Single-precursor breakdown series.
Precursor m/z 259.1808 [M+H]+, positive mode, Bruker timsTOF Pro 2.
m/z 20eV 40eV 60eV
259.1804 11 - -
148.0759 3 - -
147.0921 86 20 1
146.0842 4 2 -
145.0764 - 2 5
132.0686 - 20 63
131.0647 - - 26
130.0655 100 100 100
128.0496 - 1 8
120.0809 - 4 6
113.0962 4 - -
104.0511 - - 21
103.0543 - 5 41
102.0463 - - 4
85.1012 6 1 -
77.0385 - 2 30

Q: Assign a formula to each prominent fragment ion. 147.0921 C9H11N2+, 132.0686 C8H8N2+, 130.0655 C9H8N+, 77.0385 C6H5+
What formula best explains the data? C16H22N2O
Connectivity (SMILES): CCC(CC)CC(=O)Nc1c(C)[nH]c2ccccc12
